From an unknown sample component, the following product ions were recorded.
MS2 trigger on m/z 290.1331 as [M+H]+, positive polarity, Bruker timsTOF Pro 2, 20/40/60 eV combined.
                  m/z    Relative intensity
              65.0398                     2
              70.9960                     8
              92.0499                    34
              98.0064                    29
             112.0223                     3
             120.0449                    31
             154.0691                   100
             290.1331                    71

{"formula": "C15H19N3OS", "groups": "amide, pyridine, thiazole", "smiles": "Cc1ccc(C(=O)NCc2csc(C(C)(C)C)n2)cn1"}
